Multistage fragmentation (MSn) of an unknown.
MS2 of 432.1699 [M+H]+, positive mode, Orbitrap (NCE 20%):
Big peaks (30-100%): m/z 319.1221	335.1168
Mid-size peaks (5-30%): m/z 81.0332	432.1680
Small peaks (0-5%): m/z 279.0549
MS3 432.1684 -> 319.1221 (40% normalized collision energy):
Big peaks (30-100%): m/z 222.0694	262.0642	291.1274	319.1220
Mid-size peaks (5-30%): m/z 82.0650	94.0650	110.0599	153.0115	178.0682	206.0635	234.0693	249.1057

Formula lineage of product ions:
C20H26N5O4S+ -(C5H7NO2)-> C15H19N4O2S+
- Which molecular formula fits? C20H25N5O4S
- What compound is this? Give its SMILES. Cn1c(=O)c2c(SCC(=O)NCc3ccco3)nc(CC(C)(C)C)nc2n(C)c1=O
